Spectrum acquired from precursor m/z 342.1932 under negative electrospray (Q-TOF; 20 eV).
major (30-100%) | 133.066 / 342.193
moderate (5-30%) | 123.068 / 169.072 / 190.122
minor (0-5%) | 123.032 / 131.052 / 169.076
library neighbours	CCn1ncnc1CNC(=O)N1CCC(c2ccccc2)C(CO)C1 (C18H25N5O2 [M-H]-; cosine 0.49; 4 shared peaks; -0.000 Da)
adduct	[M-H]-
neutral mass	343.2008
candidate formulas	C18H25N5O2 (-1.0 ppm), C17H30ClN3O2 (-6.3 ppm), C10H26FN7O5 (+7.4 ppm); 27 CHNOPSFCl formulas within 10 ppm
formula	C18H25N5O2
smiles	CCn1cnnc1CNC(=O)N1CCOC(CCc2ccccc2)C1
